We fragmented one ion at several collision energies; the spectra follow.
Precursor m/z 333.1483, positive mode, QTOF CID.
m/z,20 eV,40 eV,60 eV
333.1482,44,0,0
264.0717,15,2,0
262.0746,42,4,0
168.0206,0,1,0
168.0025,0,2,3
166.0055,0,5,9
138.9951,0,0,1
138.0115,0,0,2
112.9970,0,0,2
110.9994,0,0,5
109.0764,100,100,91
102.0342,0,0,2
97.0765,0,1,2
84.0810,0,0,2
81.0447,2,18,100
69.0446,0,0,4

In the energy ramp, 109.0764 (C6H9N2+) starts as the base peak and 81.0447 (C4H5N2+) ends as it.
Ion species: [M+H]+. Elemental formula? C17H21ClN4O. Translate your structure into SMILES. CCn1ccnc1CNc1ccc(Cl)cc1C(=O)N1CCCC1.
